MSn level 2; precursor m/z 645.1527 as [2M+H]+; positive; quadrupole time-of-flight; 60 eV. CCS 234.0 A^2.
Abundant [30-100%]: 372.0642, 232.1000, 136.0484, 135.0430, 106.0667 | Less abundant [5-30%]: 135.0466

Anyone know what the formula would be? C15H15ClN2O4
Write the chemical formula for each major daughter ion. 106.0667 C7H8N+
Deduced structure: Cc1noc(Cl)c1CCC(=O)NC(C(=O)O)c1ccccc1
